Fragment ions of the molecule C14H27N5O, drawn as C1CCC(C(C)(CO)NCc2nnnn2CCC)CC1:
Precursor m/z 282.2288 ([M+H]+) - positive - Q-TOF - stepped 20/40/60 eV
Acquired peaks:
• 71.035,186 [CH3N4+]
• 79.055,47 [C6H7+]
• 81.070,200 [C6H9+]
• 100.062,101 [C2H6N5+]
• 113.083,271 [C4H9N4+]
• 123.117,70 [C9H15+]
• 142.110,1000 [C5H12N5+]
• 170.155,175 [C10H20NO+]
